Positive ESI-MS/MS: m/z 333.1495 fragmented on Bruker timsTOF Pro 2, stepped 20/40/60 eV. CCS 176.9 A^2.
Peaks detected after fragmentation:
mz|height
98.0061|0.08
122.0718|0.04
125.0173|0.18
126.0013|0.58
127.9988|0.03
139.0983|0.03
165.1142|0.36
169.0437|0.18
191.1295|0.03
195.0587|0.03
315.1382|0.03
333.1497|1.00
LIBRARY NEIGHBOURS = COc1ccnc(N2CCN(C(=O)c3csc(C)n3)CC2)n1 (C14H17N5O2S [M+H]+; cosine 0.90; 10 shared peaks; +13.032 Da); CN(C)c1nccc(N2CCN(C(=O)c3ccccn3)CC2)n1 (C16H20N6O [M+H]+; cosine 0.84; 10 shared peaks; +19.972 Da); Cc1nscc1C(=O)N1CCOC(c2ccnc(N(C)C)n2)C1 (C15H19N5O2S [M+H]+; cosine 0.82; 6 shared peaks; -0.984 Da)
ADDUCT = [M+H]+
CANDIDATE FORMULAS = C16H26Cl2N2O (0.0 ppm), C15H20N6OS (+0.9 ppm), C17H18F2N4O (-8.0 ppm), C9H20ClF3N8 (-8.8 ppm), C12H21ClF4N4 (+9.4 ppm); 53 CHNOPSFCl formulas within 10 ppm
FORMULA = C15H20N6OS
SMILES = Cc1nc(C(=O)N2CCN(c3ccnc(N(C)C)n3)CC2)cs1
